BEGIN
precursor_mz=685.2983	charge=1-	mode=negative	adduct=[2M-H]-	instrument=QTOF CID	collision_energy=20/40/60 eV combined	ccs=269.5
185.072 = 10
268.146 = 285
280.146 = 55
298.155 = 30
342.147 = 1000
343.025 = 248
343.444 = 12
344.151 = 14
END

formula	C18H21N3O4
smiles	N#CCc1cccc(C(=O)N2CCN(C3(C(=O)O)CCOC3)CC2)c1
